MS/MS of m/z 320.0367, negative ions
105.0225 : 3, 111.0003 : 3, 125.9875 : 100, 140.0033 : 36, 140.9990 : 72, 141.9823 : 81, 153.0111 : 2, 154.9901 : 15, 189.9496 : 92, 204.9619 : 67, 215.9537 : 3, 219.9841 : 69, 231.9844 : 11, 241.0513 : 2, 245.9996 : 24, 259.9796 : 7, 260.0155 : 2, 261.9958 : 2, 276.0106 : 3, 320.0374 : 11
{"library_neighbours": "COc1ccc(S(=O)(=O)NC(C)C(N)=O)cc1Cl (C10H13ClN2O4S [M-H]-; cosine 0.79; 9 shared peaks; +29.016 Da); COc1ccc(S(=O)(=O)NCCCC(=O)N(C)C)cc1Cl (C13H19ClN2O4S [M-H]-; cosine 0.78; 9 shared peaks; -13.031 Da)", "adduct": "[M-H]-", "formula": "C12H16ClNO5S", "fragments": "259.9796 C9H7ClNO4S-, 245.9996 C9H9ClNO3S-, 231.9844 C8H7ClNO3S-, 219.9841 C7H7ClNO3S-, 189.9496 C6H3ClO3S-", "groups": "alcohol, methoxy, sulfonamide, benzene ring, aryl chloride", "smiles": "COc1ccc(S(=O)(=O)NC2CC(O)C(O)C2)cc1Cl", "instrument": "Bruker timsTOF Pro 2", "collision_energy": "40 eV", "ccs": "172.2"}
